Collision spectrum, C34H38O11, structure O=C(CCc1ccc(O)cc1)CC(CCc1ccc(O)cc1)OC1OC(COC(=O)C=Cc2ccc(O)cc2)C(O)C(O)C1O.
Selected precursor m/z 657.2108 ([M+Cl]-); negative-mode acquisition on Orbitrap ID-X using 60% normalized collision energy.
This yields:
59.0135 13 C2H3O2-
83.0499 30 C5H7O-
119.0501 89 C8H7O-
133.0658 23 C9H9O-
145.0294 100 C9H5O2-
161.0607 72 C10H9O2-
163.0400 75 C9H7O3-
177.0191 23 C9H5O4-
177.0556 16 C10H9O3-
205.0503 22 C11H9O4-
283.0241 15
298.0480 12
